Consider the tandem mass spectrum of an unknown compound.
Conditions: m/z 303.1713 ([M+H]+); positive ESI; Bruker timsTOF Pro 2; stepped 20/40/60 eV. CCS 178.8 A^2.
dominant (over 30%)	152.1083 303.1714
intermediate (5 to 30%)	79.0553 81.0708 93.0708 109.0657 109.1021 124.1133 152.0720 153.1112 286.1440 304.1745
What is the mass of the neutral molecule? 302.1630. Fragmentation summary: 286.1440 C17H20NO3+; 152.1083 C9H14NO+; 124.1133 C8H14N+; 93.0708 C7H9+; 81.0708 C6H9+. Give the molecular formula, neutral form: C17H22N2O3. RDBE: 8. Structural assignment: O=C(CC1CC2CCC(C1)N2)Nc1cccc2c1OCCO2.
